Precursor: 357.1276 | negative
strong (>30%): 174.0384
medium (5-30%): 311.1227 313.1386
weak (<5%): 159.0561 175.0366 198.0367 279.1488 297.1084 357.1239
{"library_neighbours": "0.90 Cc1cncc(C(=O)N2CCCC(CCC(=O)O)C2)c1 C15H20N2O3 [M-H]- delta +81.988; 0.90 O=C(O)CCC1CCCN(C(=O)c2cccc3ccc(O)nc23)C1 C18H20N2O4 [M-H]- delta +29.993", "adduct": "[M-H]-", "candidate_formulas": "C19H22N2O3S (-0.7 ppm), C16H26ClF3OS (+1.1 ppm), C24H19FO2 (-5.7 ppm), C11H23FN4O6S (+7.4 ppm), C20H20F2N2S (+9.4 ppm); 91 CHNOPSFCl formulas within 10 ppm", "formula": "C19H22N2O3S", "smiles": "Cc1nc(-c2ccsc2)ccc1C(=O)N1CCCC(CCC(=O)O)C1", "instrument": "Bruker timsTOF Pro 2", "collision_energy": "40 eV", "ccs": "197.9"}
